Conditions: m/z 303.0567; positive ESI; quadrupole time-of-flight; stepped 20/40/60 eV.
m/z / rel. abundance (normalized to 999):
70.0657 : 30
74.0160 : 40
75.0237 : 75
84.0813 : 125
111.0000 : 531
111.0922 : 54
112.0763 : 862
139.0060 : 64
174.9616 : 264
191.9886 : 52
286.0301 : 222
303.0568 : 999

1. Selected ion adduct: [M+H]+
2. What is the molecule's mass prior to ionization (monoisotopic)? 302.0492
3. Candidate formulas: C12H15ClN2O3S (+0.8 ppm), C11H20Cl2O3S (-5.3 ppm), C8H15ClN2O8 (-7.5 ppm), C12H15ClF4S (-8.2 ppm), C14H13ClF2O3 (-9.0 ppm); 66 CHNOPSFCl formulas within 10 ppm
4. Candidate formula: C12H15ClN2O3S
5. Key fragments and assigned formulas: 286.0301 C12H13ClNO3S+; 174.9616 C6H4ClO2S+; 112.0763 C6H10NO+; 111.0000 C6H4Cl+; 84.0813 C5H10N+
6. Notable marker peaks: 84.0813 = tetrahydropyridinium (piperidine type)
7. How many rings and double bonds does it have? 6
8. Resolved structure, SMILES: O=S(=O)(NC1CCC(=O)NC1C)c1ccccc1Cl
9. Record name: 2-chloro-N-(2-methyl-6-oxopiperidin-3-yl)benzene-1-sulfonamide
